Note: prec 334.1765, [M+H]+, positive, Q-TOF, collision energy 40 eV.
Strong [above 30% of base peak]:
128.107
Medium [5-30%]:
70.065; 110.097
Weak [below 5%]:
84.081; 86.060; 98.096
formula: C17H23N3O4
smiles: COc1ccc(-c2noc(CN3CC(C)OCC3C)n2)cc1OC
name: 4-{[3-(3,4-dimethoxyphenyl)-1,2,4-oxadiazol-5-yl]methyl}-2,5-dimethylmorpholine
